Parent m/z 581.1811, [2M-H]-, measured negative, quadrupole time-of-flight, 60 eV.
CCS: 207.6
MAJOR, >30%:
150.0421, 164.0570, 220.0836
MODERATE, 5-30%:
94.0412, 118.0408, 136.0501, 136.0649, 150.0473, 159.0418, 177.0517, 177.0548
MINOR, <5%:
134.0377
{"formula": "C10H12F3N5O2", "rdbe": "6", "smiles": "CCC(O)(Cn1cnc2c(nnn2C)c1=O)C(F)(F)F"}
